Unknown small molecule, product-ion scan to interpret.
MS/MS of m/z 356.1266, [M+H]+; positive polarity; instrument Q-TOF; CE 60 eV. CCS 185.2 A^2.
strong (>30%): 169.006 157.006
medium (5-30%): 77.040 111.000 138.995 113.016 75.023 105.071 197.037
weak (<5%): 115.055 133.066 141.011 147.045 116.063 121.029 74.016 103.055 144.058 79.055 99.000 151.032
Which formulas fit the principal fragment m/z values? 169.006 C8H6ClO2+; 157.006 C7H6ClO2+; 138.995 C7H4ClO+; 113.016 C6H6Cl+; 111.000 C6H4Cl+; 105.071 C8H9+; 77.040 C6H5+; 75.023 C6H3+
Any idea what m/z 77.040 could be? C6H5+
Candidate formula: C17H22ClNO5
Index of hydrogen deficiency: 7
Give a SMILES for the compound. O=C(O)CC1(NCc2cc(Cl)c3c(c2)OCCCO3)CCOCC1
